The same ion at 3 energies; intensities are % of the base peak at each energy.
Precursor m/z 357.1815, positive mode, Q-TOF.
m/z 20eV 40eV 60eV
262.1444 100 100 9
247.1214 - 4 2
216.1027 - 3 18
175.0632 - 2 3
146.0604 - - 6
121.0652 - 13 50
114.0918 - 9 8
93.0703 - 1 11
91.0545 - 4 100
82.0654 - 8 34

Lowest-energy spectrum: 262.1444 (C15H20NO3+) on top. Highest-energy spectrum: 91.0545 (C7H7+) on top.
Identify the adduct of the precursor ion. [M+H]+
Identify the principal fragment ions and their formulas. 262.1444 C15H20NO3+; 216.1027 C13H14NO2+; 121.0652 C8H9O+; 93.0703 C7H9+; 91.0545 C7H7+; 82.0654 C5H8N+
Predicted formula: C20H24N2O4
Which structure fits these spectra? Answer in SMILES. COc1ccccc1CC(=O)N1CC(OC)CC1COc1cccnc1
